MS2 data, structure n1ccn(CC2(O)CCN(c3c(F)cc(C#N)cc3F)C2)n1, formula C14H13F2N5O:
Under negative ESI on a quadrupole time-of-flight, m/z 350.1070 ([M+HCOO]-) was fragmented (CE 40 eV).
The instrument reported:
68.0239[40]; 92.0491[10]; 118.0113[8]; 136.0208[11]; 138.0163[13]; 150.0212[35]; 151.0331[15]; 163.0329[9]; 164.0349[8]; 215.0625[100]; 284.0929[11]
CCS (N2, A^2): 176.3
